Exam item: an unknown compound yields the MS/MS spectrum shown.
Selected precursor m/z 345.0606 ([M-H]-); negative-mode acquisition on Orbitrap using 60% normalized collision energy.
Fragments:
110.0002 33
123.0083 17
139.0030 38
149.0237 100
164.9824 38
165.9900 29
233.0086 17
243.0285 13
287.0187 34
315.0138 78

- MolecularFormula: C17H14O8
- What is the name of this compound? Ganhuangenin
- Structure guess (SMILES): COc1c(O)ccc(O)c1-c1cc(=O)c2c(O)cc(O)c(OC)c2o1
